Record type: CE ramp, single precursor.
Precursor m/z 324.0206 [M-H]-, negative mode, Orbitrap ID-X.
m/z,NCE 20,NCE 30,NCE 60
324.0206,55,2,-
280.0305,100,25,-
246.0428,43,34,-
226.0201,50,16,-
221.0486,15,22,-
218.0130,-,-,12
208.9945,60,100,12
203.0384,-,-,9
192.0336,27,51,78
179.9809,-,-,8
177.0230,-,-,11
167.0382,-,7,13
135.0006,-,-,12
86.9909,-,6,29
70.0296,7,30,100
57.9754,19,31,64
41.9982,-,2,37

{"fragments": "280.0305 C12H11ClN3OS-; 246.0428 C12H9ClN3O-; 226.0201 C9H9ClN3S-; 218.0130 C10H5ClN3O-; 208.9945 C9H6ClN2S-; 192.0336 C9H7ClN3-; 177.0230 C9H6ClN2-; 167.0382 C8H8ClN2-", "formula": "C13H12ClN3O3S", "smiles": "CC(=NNC1=NC(=O)C(CC(=O)O)S1)c1ccc(Cl)cc1"}
